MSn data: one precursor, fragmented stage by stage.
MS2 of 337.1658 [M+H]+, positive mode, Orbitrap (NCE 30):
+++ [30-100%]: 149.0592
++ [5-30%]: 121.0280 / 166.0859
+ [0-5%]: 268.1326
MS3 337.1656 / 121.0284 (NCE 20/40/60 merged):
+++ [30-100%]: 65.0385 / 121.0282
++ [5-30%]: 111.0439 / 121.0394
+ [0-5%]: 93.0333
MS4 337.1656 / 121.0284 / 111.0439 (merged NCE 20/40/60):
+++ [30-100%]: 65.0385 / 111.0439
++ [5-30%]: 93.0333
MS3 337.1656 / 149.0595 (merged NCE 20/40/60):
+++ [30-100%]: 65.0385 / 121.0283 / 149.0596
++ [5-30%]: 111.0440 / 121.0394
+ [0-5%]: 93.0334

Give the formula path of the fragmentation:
C19H21N4O2+, minus C12H16N4 gives C7H5O2+
C19H21N4O2+, minus C10H12N4 gives C9H9O2+
From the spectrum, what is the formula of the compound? C19H20N4O2
Canonical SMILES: c1ccc(C(Cn2nccn2)NC(=O)c2ccc(OCC)cc2)cc1
